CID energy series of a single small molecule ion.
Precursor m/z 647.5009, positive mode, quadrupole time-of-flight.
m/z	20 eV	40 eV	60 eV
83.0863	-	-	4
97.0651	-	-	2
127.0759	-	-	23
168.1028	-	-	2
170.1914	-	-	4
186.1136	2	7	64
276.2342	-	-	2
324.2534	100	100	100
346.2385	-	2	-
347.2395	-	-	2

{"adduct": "[2M+H]+", "fragments": "324.2534 C19H34NO3+, 186.1136 C9H16NO3+, 127.0759 C7H11O2+", "formula": "C19H33NO3", "smiles": "CN(C(=O)C1OCC2COCCC21)C1CCC(C(C)(C)C)CC1"}
